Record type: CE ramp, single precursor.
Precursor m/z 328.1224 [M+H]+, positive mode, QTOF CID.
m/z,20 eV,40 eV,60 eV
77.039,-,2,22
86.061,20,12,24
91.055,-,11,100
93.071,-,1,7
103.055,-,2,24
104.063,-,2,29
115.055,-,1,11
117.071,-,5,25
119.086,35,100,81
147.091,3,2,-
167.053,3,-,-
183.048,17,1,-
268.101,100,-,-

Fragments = 268.101 C13H18NO3S+, 183.048 C9H11O2S+, 119.086 C9H11+, 117.071 C9H9+, 104.063 C8H8+, 103.055 C8H7+, 86.061 C4H8NO+, 77.039 C6H5+
Formula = C15H21NO5S
Smiles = Cc1cc(C)c(S(=O)(=O)N2CCOCC2CC(=O)O)c(C)c1
